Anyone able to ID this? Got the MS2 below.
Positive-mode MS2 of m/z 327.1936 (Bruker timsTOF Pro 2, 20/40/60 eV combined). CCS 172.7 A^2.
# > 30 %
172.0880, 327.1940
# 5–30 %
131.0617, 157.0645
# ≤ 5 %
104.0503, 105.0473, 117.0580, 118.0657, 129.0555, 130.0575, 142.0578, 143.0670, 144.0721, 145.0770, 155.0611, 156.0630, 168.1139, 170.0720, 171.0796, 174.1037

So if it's [M+H]+, the molecule itself is 327.1936 - 1.0073 = 326.1863 Da.
Accurate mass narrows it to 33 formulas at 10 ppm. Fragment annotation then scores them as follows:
C16H26F4O2 -1.7 ppm, 73%
C17H22N6O +2.5 ppm, 91%
C9H26N8O3S +4.5 ppm, 79%
C21H26O3 -5.7 ppm, 73%
Fragment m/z 174.1037 (C10H12N3+) is derivable from C17H22N6O only; C9H26N8O3S lacks the atoms for it.
Taking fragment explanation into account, C17H22N6O ranks highest (+2.5 ppm; RDBE 10).
Here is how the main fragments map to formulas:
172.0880 C10H10N3+, loss of C7H13N3O
131.0617 C8H7N2+, loss of C9H16N4O
104.0503 C7H6N+, loss of C10H17N5O
Verdict: CN1C(=O)NC2CN(Cc3cn(C)nc3-c3ccncc3)CCC21 (formula C17H22N6O).
